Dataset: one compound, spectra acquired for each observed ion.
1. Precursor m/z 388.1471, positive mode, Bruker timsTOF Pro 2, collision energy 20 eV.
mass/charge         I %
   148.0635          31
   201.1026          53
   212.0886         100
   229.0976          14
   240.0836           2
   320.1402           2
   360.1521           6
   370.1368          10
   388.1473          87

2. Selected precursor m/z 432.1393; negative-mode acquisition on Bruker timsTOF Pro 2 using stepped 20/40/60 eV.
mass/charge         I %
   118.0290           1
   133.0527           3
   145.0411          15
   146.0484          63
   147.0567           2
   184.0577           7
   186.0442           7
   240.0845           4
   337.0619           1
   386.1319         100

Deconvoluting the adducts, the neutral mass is 387.1398 from 388.1471 as [M+H]+, 387.1411 from 432.1393 as [M+HCOO]-.
Elemental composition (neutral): C20H19F2N3O3. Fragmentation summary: from the [M+HCOO]- precursor, 386.1319 C20H18F2N3O3-, 240.0845 C12H12F2NO2-, 184.0577 C9H8F2NO-, 146.0484 C8H6N2O-, 145.0411 C8H5N2O-. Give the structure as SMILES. N1C(=O)Cc2cc(NC3CCCN(c4ccc(OC(F)F)cc4)C3=O)ccc21.
